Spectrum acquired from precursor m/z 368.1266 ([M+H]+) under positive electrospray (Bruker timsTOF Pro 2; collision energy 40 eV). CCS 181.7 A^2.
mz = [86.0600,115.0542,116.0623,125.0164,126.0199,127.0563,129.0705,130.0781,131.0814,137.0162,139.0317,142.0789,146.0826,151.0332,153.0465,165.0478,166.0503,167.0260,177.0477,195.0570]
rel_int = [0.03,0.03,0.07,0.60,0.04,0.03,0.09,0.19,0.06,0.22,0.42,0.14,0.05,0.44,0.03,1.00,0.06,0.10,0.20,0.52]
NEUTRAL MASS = 367.1187
FRAGMENTS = 195.0570 C11H12ClO+, 177.0477 C11H10Cl+, 165.0478 C10H10Cl+, 151.0332 C9H8Cl+, 139.0317 C8H8Cl+, 137.0162 C8H6Cl+, 130.0781 C10H10+, 125.0164 C7H6Cl+
FORMULA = C18H22ClNO5
RDBE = 8
SMILES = O=C(N1CCOC(CC(=O)O)C1)C1(c2ccc(Cl)cc2)CCOCC1
